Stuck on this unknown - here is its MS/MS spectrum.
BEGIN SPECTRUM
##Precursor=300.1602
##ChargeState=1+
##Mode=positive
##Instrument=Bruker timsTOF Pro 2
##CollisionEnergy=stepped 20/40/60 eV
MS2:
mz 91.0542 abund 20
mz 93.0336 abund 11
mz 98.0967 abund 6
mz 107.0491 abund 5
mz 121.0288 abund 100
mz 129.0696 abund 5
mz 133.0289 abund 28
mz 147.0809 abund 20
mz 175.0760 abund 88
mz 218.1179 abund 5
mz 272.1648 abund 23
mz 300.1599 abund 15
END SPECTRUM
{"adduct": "[M+H-NH3]+", "formula": "C18H24N2O3", "smiles": "CN(C(=O)c1ccccc1OCC1CC1)C1(C(N)=O)CCCC1"}
